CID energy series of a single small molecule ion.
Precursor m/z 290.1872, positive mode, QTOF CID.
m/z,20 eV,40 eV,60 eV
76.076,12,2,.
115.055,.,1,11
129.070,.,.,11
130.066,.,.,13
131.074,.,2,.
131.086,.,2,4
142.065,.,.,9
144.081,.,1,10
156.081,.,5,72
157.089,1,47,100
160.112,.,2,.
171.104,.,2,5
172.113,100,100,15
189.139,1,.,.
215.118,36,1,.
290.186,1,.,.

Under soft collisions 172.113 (C12H14N+) leads; under hard collisions 157.089 (C11H11N+) leads.
Q: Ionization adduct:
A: [M+H]+
Q: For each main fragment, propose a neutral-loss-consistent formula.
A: 215.118 C13H15N2O+; 172.113 C12H14N+; 157.089 C11H11N+; 156.081 C11H10N+; 144.081 C10H10N+; 130.066 C9H8N+; 129.070 C10H9+; 115.055 C9H7+
Q: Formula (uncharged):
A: C16H23N3O2
Q: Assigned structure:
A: Cc1ccc2c(CCNC(=O)NCC(C)O)cn(C)c2c1
